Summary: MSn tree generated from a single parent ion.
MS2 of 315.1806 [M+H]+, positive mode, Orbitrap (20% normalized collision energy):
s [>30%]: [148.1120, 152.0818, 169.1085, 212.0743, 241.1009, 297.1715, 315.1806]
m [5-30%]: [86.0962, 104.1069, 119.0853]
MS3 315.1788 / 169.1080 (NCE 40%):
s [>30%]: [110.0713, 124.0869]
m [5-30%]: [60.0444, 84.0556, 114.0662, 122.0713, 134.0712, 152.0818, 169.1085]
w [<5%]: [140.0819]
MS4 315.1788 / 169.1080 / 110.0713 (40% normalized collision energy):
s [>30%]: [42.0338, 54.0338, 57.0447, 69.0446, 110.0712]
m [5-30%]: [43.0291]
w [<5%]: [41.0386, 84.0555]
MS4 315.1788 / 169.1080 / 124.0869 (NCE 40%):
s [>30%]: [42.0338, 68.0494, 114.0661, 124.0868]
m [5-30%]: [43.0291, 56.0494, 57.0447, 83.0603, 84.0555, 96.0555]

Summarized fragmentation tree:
C17H23N4O2+, minus C10H10O gives C7H13N4O+, minus C2H5NO gives C5H8N3+
C17H23N4O2+, minus C10H10O gives C7H13N4O+, minus CH3NO gives C6H10N3+
Q: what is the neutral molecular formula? C17H22N4O2. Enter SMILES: c1(C)cc(CC(=O)NC2COCC2c2n[nH]c(C)n2)ccc1C.
